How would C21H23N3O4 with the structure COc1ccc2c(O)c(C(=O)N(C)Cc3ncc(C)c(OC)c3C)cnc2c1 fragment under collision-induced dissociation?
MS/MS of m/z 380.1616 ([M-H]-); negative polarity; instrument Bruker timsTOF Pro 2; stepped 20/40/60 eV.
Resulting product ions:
INTENSE at m/z 380.162 [C21H22N3O4-].
MODERATE at m/z 130.029 [C8H4NO-] 131.038 [C8H5NO-] 159.033 [C9H5NO2-] 173.048 [C10H7NO2-] 186.020 [C10H4NO3-] 216.054 231.078 [C12H11N2O3-] 347.128 [C20H17N3O3-].
FAINT at m/z 145.053 [C9H7NO-] 332.105 [C19H14N3O3-].
CCS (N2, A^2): 194.9
